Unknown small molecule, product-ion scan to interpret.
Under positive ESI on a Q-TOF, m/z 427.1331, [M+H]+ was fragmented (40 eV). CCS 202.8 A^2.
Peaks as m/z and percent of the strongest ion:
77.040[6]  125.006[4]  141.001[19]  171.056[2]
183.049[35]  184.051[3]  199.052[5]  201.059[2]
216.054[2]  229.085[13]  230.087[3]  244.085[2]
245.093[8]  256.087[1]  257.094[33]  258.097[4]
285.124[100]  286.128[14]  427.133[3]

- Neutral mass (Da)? 426.1249
- What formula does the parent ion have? C22H23N2O5S+
- Annotate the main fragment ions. 285.124 C16H17N2O3+, 257.094 C14H13N2O3+, 245.093 C13H13N2O3+, 183.049 C9H11O2S+, 141.001 C6H5O2S+
- Fragment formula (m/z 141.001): C6H5O2S+
- Which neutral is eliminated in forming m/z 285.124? C6H6O2S
- Diagnostic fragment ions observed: 77.040 = phenyl
- Empirical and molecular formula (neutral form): C22H22N2O5S
- Count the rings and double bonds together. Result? 13
- Can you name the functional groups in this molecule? benzene ring
- Structure, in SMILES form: c12ccc(-c3ccc(=O)n(CCCS(=O)(=O)c4ccccc4)n3)cc1OCCCO2
